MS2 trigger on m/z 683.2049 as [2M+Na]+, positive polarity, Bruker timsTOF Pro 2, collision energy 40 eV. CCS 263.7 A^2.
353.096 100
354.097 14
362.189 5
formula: C14H22N2O3S2
